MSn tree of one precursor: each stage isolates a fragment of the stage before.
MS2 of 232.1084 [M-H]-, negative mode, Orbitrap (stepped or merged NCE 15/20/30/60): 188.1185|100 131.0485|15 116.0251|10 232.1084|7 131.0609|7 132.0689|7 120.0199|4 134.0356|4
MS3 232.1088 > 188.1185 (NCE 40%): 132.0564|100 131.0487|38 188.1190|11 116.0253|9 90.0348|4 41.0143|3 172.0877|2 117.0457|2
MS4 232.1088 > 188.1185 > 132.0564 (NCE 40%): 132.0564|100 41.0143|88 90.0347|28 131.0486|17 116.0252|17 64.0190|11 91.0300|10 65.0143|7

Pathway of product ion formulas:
C12H14N3O2- -(CO2)-> C11H14N3- -(C4H8)-> C7H6N3-
Question: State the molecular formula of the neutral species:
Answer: C12H15N3O2
Question: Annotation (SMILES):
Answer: CC(CC)n1ncc2c(C(=O)O)cc(C)nc21
